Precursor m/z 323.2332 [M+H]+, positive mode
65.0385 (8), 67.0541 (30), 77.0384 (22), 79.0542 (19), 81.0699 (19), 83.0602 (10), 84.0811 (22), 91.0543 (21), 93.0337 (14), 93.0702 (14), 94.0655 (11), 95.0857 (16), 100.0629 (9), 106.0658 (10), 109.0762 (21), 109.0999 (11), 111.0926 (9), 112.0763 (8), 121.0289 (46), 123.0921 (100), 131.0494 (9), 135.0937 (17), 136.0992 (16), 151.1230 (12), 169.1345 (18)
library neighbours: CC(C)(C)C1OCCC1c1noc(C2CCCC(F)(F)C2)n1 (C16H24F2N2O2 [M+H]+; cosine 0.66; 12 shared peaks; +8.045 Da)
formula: C18H30N2O3
fragments: 123.0921 C7H11N2+, 109.0762 C6H9N2+, 91.0543 C7H7+, 77.0384 C6H5+, 67.0541 C5H7+
smiles: CCC1CC(Cc2nc(C3CCOC3C(C)(C)C)no2)CCO1
instrument: Bruker timsTOF Pro 2
collision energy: 60 eV
ccs: 180.6
